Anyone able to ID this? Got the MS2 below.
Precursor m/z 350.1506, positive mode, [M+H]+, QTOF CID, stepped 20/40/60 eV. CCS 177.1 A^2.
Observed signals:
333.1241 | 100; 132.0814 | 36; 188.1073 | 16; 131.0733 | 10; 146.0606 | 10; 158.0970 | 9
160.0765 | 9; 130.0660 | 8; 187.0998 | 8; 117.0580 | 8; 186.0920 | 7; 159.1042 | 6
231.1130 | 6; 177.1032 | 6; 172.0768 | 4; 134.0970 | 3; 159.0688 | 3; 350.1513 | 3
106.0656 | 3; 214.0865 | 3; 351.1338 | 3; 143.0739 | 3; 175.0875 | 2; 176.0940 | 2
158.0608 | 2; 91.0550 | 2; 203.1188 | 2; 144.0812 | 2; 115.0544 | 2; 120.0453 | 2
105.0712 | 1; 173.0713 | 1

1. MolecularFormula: C20H19N3O3
2. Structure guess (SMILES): CC(Oc1ccccc1C#N)C(=O)N1CCCc2c(C(N)=O)cccc21
3. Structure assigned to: 1-[2-(2-cyanophenoxy)propanoyl]-1,2,3,4-tetrahydroquinoline-5-carboxamide
